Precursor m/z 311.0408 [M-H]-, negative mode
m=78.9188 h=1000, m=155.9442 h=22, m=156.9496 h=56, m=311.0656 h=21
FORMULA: C13H17BrN2O2
DIAGNOSTIC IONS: 78.9188 = bromide
SMILES: COC1(C(C)NC(=O)c2cncc(Br)c2)CCC1
INSTRUMENT: Bruker timsTOF Pro 2
COLLISION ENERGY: 40 eV
CCS: 165.0
